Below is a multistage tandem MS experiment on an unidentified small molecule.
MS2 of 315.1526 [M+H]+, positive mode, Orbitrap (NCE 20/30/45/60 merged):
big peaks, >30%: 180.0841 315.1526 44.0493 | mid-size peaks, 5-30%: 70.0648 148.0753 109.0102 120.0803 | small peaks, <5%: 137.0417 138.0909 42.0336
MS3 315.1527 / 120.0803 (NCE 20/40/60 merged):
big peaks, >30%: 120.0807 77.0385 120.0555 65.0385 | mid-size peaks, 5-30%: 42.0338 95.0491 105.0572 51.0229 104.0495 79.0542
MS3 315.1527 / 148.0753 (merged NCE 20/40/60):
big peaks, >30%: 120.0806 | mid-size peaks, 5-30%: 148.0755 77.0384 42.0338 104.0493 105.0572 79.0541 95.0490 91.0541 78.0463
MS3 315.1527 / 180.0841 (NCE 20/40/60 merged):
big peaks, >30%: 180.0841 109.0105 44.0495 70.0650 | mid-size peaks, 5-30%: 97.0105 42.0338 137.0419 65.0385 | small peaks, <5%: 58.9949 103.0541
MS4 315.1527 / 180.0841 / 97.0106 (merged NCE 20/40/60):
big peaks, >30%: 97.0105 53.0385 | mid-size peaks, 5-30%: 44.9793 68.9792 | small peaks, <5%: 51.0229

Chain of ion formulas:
C18H23N2OS+, minus C10H13NOS gives C8H10N+
C18H23N2OS+, minus C9H13NS gives C9H10NO+
C18H23N2OS+, minus C8H9NO gives C10H14NS+, minus C5H9N gives C5H5S+
Formula: C18H22N2OS. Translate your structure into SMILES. Cc1ccccc1NC(=O)CN1CCC(c2cccs2)CC1.
